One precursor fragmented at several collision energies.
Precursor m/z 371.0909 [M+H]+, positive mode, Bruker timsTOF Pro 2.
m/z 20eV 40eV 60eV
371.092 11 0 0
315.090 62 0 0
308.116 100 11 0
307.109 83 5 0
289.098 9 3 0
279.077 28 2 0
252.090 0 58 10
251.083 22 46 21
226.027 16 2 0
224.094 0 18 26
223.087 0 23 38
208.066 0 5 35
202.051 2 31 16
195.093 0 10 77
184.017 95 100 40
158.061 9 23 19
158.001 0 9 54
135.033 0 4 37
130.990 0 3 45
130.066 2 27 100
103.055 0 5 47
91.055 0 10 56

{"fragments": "158.001 C6H5ClNO2+, 91.055 C7H7+", "formula": "C18H15ClN4O3", "smiles": "Cc1cccc(-n2cc(C(=O)Nc3cc4c(cc3Cl)OCCO4)nn2)c1", "name": "N-(7-chloro-2,3-dihydro-1,4-benzodioxin-6-yl)-1-(3-methylphenyl)-1H-1,2,3-triazole-4-carboxamide"}
